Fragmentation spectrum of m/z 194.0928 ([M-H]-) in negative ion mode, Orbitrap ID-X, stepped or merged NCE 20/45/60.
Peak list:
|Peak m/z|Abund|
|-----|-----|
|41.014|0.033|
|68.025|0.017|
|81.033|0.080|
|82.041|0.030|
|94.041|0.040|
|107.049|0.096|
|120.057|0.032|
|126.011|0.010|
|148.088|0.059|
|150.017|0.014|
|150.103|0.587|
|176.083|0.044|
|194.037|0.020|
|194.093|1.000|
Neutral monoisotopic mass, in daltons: 195.1008. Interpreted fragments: 176.083 C9H10N3O-; 150.103 C8H12N3-; 148.088 C8H10N3-; 107.049 C5H5N3-; 81.033 C3H3N3-. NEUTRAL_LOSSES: H2O (water) to 176.083; CO2 (carbon dioxide) to 150.103; CH2O2 (formic acid (or H2O + CO)) to 148.088. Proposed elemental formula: C9H13N3O2. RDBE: 5. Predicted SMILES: O=C(O)C1CCC(c2ncn[nH]2)CC1.
